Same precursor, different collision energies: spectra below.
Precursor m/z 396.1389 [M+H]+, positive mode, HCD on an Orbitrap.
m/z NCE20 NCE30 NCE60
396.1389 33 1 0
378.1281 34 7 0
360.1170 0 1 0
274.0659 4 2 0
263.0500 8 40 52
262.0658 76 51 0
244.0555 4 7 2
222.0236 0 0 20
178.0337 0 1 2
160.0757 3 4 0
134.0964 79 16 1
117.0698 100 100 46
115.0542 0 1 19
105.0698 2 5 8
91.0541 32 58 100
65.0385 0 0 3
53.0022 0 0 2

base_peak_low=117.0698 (C9H9+); base_peak_high=91.0541 (C7H7+)
1. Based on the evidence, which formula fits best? C16H16F3N7O2
2. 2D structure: Cc1nc(C(=O)NC(CO)Cc2ccccc2)nn1-c1n[nH]c(C(F)(F)F)n1
